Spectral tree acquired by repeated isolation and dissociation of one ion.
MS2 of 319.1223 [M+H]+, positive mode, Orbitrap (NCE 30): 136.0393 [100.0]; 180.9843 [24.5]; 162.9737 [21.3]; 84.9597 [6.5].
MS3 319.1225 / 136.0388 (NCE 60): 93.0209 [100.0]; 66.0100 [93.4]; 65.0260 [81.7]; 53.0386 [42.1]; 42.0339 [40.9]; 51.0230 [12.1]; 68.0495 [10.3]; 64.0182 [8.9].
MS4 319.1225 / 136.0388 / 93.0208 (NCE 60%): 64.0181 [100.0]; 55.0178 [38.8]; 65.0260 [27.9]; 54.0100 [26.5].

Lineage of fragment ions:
C15H19N4O2S+, minus C8H13N3S gives C7H6NO2+, minus C2H3O gives C5H3NO+
From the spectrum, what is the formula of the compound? C15H18N4O2S
Give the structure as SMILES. c1cc(OC)ncc1C(=O)N1CCN(c2nc(C)cs2)CC1
